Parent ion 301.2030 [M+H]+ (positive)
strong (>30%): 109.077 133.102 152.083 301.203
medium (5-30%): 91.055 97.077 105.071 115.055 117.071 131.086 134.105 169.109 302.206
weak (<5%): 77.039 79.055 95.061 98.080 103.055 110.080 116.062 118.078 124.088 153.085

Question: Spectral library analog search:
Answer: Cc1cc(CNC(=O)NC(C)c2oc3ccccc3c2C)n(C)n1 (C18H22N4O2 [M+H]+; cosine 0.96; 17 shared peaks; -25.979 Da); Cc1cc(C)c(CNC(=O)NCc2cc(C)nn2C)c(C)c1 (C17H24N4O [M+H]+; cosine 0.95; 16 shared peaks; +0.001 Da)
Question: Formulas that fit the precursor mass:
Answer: C9H26ClFN8 (+1.4 ppm), C14H25FN4O2 (-1.4 ppm), C17H24N4O (+2.4 ppm); 11 CHNOPSFCl formulas within 10 ppm
Question: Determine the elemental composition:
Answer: C17H24N4O
Question: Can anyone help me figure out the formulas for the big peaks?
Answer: 169.109 C7H13N4O+, 152.083 C7H10N3O+, 133.102 C10H13+, 131.086 C10H11+, 109.077 C6H9N2+, 105.071 C8H9+, 97.077 C5H9N2+, 91.055 C7H7+
Question: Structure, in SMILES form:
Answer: Cc1cc(CNC(=O)NC(C)c2cccc(C)c2C)n(C)n1
Question: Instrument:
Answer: Bruker timsTOF Pro 2
Question: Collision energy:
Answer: 20/40/60 eV combined
Question: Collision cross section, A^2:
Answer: 174.9
